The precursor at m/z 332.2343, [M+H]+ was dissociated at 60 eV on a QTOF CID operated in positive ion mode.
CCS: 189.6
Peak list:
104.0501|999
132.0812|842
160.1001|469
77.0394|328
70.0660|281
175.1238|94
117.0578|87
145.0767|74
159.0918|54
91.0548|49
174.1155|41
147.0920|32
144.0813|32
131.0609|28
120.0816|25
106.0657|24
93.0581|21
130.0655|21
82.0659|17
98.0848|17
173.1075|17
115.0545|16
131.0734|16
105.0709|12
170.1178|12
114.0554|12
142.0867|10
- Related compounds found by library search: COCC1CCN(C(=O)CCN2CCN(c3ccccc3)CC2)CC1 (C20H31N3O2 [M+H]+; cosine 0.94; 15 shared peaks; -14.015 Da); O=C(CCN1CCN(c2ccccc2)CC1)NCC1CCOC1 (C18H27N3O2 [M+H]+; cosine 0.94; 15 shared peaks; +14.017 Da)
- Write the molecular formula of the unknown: C19H29N3O2
- Formula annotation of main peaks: 175.1238 C11H15N2+; 160.1001 C10H12N2+; 159.0918 C10H11N2+; 145.0767 C9H9N2+; 117.0578 C8H7N+; 104.0501 C7H6N+; 77.0394 C6H5+; 70.0660 C4H8N+
- Substructures: amide, alcohol, tertiary amine, pyridine, piperidine
- Propose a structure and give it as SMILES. O=C(CCc1ccncc1)NC1CCN(C2CCCCC2O)CC1
